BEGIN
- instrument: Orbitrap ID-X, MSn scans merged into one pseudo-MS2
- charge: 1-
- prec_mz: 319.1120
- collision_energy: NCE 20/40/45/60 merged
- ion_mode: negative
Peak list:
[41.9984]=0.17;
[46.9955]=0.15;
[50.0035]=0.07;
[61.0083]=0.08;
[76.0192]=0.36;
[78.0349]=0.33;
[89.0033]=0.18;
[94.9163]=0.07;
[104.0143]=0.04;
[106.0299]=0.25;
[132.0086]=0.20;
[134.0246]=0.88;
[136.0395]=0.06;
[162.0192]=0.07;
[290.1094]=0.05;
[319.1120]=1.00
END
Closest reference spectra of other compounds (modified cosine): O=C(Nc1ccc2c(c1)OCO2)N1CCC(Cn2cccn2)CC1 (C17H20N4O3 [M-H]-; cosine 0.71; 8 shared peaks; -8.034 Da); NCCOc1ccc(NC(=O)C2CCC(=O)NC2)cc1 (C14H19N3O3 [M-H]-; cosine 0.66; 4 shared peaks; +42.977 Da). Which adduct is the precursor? [M-H]-. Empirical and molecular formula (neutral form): C16H20N2O3S. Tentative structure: CSC1CC2CCC(C1)N2C(=O)Nc1ccc2c(c1)OCO2.
